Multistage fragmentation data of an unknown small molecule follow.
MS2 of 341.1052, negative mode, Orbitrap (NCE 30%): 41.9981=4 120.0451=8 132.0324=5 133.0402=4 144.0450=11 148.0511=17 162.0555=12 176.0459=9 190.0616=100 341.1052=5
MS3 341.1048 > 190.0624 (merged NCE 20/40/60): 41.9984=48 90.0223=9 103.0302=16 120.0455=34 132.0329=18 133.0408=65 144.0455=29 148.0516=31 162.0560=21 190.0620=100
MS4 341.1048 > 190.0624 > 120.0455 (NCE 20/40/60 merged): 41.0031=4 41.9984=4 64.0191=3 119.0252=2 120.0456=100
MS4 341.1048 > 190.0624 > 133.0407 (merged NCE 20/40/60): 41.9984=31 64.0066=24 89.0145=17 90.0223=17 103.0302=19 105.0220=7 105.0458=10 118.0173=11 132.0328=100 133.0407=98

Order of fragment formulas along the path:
C17H14FN4O3- -(C8H6FNO)-> C9H8N3O2- -(C2H2N2O)-> C7H6NO-
C17H14FN4O3- -(C8H6FNO)-> C9H8N3O2- -(C2H3NO)-> C7H5N2O-
ADDUCT: [M-H]-
FORMULA: C17H15FN4O3
NAME: N-(2-FLUORO-5-METHYLPHENYL)-2-[5-(5-METHYL-1,3,4-OXADIAZOL-2-YL)-2-OXO-1,2-DIHYDROPYRIDIN-1-YL]ACETAMIDE
SMILES: Cc1ccc(F)c(NC(=O)Cn2cc(-c3nnc(C)o3)ccc2=O)c1
